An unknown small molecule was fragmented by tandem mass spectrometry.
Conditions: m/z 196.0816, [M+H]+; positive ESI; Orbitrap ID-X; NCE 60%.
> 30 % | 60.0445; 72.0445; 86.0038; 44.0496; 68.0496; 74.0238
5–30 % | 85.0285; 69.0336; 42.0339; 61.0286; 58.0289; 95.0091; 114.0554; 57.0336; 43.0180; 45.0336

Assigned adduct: [M+H]+. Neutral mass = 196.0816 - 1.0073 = 195.0743 Da.
Of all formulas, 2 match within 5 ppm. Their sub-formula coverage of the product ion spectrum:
C6H13NO6 +0.2 ppm, 68%
C7H17NOS2 -4.3 ppm, 58%
m/z 74.0238 fits C6H13NO6 (as C2H4NO2+) and rules out C7H17NOS2.
Fragment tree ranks C6H13NO6 first (+0.2 ppm, RDBE 1).
MS2 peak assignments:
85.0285 C4H5O2+, loss of C2H9NO4
74.0238 C2H4NO2+, loss of C4H10O4
72.0445 C3H6NO+, loss of C3H8O5
69.0336 C4H5O+, loss of C2H9NO5
61.0286 C2H5O2+, loss of C4H9NO4
60.0445 C2H6NO+, loss of C4H8O5
58.0289 C2H4NO+, loss of C4H10O5
44.0496 C2H6N+, loss of C4H8O6
42.0339 C2H4N+, loss of C4H10O6
The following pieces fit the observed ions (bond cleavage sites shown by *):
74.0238 *C(N)C(=O)O
61.0286 *C(O)CO
60.0445 *C(N)C(*)O
Biosynthetic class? Amino acids and Peptides; Small peptides; Aminoacids
Confirmed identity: D-Glucosaminic acid, C6H13NO6, NC(C(=O)O)C(O)C(O)C(O)CO
